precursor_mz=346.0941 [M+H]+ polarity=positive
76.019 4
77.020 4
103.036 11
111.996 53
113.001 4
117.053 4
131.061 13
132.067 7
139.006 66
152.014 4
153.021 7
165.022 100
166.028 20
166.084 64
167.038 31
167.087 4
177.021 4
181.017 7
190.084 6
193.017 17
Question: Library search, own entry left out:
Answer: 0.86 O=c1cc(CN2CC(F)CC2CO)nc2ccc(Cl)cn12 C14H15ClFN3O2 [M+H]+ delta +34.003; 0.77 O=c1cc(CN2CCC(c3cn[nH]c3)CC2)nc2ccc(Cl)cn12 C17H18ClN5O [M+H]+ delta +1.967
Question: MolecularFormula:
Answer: C15H15ClF3N3O
Question: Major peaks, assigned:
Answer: 193.017 C9H6ClN2O+, 181.017 C8H6ClN2O+, 166.084 C7H11F3N+, 165.022 C8H6ClN2+, 103.036 C5H5F2+
Question: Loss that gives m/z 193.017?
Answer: C6H10F3N
Question: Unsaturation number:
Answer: 8
Question: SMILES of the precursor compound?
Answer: O=c1cc(CN2CCCC(C(F)(F)F)C2)nc2ccc(Cl)cn12
Question: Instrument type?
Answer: Bruker timsTOF Pro 2
Question: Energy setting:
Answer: 60 eV
Question: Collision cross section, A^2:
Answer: 173.8
